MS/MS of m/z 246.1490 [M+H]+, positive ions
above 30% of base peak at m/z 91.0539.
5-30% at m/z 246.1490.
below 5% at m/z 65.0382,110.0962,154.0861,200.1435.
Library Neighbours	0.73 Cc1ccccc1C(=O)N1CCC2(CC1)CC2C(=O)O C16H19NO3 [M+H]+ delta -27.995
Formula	C15H19NO2
Fragments	91.0539 C7H7+
Rdbe	7
Groups	ester; secondary amine; benzene ring; pyrrolidine
Smiles	O=C(OCc1ccccc1)C1CC2CCCC2N1
Instrument	Orbitrap ID-X
Collision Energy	merged NCE 20/30/60
